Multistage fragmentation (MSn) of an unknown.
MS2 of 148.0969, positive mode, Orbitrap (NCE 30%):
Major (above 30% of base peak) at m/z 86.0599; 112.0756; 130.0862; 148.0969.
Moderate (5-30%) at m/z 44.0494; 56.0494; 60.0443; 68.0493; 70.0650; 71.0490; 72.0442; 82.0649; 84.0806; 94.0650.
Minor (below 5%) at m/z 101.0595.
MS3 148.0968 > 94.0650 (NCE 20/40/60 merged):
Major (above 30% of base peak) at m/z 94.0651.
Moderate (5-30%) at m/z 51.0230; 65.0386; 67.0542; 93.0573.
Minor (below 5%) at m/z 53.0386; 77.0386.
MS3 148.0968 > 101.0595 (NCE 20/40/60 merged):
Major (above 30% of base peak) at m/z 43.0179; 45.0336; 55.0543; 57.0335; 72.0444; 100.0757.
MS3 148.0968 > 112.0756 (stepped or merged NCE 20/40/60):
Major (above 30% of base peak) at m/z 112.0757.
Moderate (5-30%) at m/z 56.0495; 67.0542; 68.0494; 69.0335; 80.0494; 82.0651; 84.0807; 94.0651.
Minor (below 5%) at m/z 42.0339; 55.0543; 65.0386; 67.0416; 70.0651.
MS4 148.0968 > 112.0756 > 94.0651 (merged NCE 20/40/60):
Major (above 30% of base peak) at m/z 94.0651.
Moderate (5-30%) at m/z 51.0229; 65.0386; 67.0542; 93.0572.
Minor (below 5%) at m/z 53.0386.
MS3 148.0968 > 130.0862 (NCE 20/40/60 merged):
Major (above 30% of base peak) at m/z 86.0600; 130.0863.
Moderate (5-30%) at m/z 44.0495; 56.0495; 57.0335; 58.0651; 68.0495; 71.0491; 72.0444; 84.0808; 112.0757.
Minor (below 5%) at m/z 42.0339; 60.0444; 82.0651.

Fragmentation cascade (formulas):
C6H14NO3+ -(H6O3)-> C6H8N+
C6H14NO3+ -(CH5NO)-> C5H9O2+
C6H14NO3+ -(H4O2)-> C6H10NO+ -(H2O)-> C6H8N+
C6H14NO3+ -(H2O)-> C6H12NO2+
adduct: [M+H]+
formula: C6H13NO3
class: Organoheterocyclic compounds > Piperidines
name: Fagomine
smiles: OCC1NCCC(O)C1O
reported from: Morus alba, Castanospermum australe and others
